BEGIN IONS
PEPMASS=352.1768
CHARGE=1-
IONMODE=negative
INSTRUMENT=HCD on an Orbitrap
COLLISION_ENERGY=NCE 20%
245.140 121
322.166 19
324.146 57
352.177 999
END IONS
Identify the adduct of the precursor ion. [M-H]-. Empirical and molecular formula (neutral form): C19H23N5O2. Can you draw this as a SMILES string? n1ncccc1N1CCCC(NC(=O)C2CCOC2c2cccnc2)C1.
